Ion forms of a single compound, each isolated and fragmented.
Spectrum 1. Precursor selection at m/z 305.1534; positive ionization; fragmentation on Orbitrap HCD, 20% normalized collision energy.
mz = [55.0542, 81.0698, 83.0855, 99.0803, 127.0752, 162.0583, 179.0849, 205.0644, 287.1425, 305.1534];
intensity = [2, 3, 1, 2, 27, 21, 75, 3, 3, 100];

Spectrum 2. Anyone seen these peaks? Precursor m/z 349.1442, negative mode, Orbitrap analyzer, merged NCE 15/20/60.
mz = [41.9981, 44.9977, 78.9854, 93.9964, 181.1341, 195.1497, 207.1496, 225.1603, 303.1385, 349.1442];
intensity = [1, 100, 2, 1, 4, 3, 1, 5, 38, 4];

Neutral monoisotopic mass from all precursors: 304.1461 from 305.1534 as [M+H]+; 304.1460 from 349.1442 as [M+HCOO]-.
Formula: C13H24N2O4S
Fragments: from the [M+H]+ precursor, 287.1425 C13H23N2O3S+; 179.0849 C6H15N2O2S+; 162.0583 C6H12NO2S+; 127.0752 C7H11O2+; 81.0698 C6H9+
Name: N-(1-methanesulfonylpiperidin-3-yl)-2-methyloxane-4-carboxamide
Smiles: C1(C(=O)NC2CCCN(S(C)(=O)=O)C2)CCOC(C)C1
